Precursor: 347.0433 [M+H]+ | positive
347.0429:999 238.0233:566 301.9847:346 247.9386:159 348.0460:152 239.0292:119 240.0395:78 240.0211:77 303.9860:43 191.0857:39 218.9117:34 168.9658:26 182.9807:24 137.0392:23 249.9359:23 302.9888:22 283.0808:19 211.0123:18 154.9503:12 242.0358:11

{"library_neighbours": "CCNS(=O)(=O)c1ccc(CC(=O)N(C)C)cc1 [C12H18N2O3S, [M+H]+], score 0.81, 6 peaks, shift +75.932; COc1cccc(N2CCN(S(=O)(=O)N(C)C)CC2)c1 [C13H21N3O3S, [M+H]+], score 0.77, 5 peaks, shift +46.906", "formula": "C13H19BrN2O2S", "fragments": "301.9847 C11H13BrNO2S+, 240.0395 C11H15BrN+, 238.0233 C11H13BrN+, 191.0857 C7H15N2O2S+", "smiles": "c1cc(Br)ccc1C1CCN(S(=O)(=O)NCC)CC1", "instrument": "Bruker timsTOF Pro 2", "collision_energy": "20 eV", "ccs": "175.1"}
